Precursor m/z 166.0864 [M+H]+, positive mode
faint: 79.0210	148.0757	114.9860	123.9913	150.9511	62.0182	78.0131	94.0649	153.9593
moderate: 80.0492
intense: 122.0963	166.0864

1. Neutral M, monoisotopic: 165.0790
2. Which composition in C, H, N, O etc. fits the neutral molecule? C9H11NO2
3. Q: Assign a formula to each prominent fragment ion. 148.0757 C9H10NO+, 122.0963 C8H12N+, 80.0492 C5H6N+
4. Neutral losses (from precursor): H2O (water) to 148.0757; CO2 (carbon dioxide) to 122.0963
5. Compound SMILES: O=C(O)c1cc2n(c1)CCCC2
6. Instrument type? Orbitrap ID-X
7. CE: 20% (normalized)
